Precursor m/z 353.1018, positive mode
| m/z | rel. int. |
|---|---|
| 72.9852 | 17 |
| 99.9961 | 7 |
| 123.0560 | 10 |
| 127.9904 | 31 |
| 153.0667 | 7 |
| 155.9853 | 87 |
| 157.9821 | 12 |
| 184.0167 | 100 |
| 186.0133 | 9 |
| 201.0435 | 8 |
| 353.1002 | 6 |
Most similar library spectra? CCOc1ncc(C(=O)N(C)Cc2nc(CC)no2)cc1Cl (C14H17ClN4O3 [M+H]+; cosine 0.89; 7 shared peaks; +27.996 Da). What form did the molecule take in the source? [M+H]+. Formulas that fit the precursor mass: C15H17ClN4O4 (+2.0 ppm), C14H22Cl2N2O4 (-3.2 ppm), C17H8N10 (+3.4 ppm), C13H16ClF3N4O2 (+8.9 ppm), C11H13ClN10O2 (+9.6 ppm); 113 CHNOPSFCl formulas within 10 ppm. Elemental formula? C15H17ClN4O4. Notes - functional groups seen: amide, pyridine, aryl chloride. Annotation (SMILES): CCOc1ncc(C(=O)NC2(c3ncon3)CCOCC2)cc1Cl. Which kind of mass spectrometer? Bruker timsTOF Pro 2. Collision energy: stepped 20/40/60 eV. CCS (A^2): 181.6.
